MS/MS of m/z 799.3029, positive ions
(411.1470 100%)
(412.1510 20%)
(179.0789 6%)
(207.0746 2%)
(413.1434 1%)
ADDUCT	[2M+Na]+
FORMULA	C19H24N4O3S
INSTRUMENT	Bruker timsTOF Pro 2
COLLISION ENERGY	60 eV
CCS	269.8
